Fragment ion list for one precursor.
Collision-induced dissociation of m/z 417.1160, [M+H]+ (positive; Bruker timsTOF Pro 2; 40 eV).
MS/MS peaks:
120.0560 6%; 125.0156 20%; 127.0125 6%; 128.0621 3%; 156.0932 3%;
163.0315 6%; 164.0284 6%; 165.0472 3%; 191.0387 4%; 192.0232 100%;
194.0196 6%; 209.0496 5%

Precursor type [M+H]+; M(neutral) = 417.1160 - 1.0073 = 416.1087 Da.
Accurate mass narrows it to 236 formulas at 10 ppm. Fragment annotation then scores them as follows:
C18H20N6O2S2 -0.5 ppm, 100%
C16H14F2N10S -1.1 ppm, 100%
C10H13F5N10O3 -1.2 ppm, 100%
C13H12F4N10O2 +1.5 ppm, 100%
C20H21ClN4O2S +3.2 ppm, 100%
C18H20N6O2S2 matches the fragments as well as C20H21ClN4O2S; still, the formula is C20H21ClN4O2S (+3.2 ppm, RDBE 12).
Major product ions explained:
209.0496 C8H9N4OS+, loss of C12H13ClO
192.0232 C8H6N3OS+, loss of C12H16ClNO
164.0284 C7H6N3S+, loss of C13H16ClNO2
163.0315 C10H8Cl+, loss of C10H14N4O2S
125.0156 C7H6Cl+, loss of C13H16N4O2S; chlorobenzyl
Match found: C20H21ClN4O2S / Cn1cc(-c2nc(C(=O)NCC3(c4ccc(Cl)cc4)CCOCC3)cs2)cn1
